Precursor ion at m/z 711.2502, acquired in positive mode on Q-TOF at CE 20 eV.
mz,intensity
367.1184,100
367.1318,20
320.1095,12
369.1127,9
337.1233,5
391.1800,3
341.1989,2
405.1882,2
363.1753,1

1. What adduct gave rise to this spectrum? [2M+Na]+
2. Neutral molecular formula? C17H20N4O2S
